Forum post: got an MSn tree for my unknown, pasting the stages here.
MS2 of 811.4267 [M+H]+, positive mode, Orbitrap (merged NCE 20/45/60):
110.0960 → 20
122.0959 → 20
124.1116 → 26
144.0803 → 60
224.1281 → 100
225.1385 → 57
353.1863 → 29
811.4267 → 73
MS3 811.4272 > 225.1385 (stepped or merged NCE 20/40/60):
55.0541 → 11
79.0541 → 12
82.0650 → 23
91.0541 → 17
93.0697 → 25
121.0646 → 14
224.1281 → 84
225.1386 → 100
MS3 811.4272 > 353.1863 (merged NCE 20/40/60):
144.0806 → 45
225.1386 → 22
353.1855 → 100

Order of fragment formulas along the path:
C46H59N4O9+ -(C31H42N2O9)-> C15H17N2+
C46H59N4O9+ -(C25H34N2O6)-> C21H25N2O3+
1. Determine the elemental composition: C46H58N4O9
2. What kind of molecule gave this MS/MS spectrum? Vinca alkaloids
3. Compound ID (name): vinblastine
4. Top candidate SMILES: CCC1(O)CC2CN(CCc3c([nH]c4ccccc34)C(C(=O)OC)(c3cc4c(cc3OC)N(C)C3C(O)(C(=O)OC)C(OC(C)=O)C5(CC)C=CCN6CCC43C65)C2)C1
